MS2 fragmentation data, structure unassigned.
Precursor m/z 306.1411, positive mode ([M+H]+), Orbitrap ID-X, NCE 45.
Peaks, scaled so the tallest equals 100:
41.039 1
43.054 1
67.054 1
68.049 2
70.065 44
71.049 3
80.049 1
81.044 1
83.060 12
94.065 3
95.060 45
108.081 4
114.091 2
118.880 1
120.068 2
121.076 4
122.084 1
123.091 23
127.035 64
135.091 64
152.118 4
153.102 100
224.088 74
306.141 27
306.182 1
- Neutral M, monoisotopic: 305.1340
- Precursor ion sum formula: C16H18F2N3O+
- What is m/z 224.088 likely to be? C12H12F2NO+
- What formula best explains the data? C16H17F2N3O
- RDBE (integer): 9
- SMILES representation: Cc1cnn(CC2CN(C(=O)Cc3ccc(F)cc3F)C2)c1
